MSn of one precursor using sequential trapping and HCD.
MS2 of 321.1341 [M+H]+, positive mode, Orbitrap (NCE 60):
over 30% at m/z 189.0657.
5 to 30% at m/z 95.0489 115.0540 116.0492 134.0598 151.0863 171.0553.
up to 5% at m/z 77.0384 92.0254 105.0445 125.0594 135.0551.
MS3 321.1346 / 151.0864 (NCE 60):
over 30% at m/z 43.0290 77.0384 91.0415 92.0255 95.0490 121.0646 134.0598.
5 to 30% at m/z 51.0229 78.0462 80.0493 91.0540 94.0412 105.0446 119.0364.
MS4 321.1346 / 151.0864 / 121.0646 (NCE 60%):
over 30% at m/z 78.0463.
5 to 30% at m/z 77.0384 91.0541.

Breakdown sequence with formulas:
C18H17N4O2+, minus C10H6N2O gives C8H11N2O+, minus H2N2 gives C8H9O+
Empirical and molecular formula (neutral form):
C18H16N4O2
Predicted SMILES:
COc1ccc(C=NNC(=O)c2cc(-c3ccccc3)n[nH]2)cc1
